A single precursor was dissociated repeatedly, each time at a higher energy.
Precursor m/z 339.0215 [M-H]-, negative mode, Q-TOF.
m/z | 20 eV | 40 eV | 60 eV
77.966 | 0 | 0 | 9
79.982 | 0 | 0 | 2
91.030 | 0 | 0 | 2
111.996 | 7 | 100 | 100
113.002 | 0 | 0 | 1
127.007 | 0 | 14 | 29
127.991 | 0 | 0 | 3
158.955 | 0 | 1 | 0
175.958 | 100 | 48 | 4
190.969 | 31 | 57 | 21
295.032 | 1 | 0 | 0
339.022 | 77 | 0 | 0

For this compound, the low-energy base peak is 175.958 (C5H3ClNO2S-) and the high-energy base peak is 111.996 (C5H3ClN-).
{"fragments": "190.969 C5H4ClN2O2S-, 175.958 C5H3ClNO2S-, 111.996 C5H3ClN-", "formula": "C14H13ClN2O4S", "smiles": "O=C(O)C(Cc1ccccc1)NS(=O)(=O)c1cncc(Cl)c1"}
